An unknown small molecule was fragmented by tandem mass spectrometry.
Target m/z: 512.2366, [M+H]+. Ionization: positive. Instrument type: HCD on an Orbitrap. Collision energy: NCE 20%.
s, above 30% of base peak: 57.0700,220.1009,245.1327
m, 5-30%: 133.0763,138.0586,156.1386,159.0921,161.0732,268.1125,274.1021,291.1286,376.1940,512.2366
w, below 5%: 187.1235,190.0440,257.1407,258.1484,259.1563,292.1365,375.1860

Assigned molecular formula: C23H37N5O4S2. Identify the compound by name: Litronesib. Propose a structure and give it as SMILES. CCNCCS(=O)(=O)NCC1(c2ccccc2)SC(NC(=O)C(C)(C)C)=NN1C(=O)C(C)(C)C.
